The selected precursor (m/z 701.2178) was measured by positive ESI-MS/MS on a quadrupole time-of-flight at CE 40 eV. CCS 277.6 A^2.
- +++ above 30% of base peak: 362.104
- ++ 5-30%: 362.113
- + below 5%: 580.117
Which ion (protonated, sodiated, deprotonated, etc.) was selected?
[2M+Na]+
Neutral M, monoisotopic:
339.1154
Best-fit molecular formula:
C17H17N5OS
State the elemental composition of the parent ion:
C34H34N10NaO2S2+
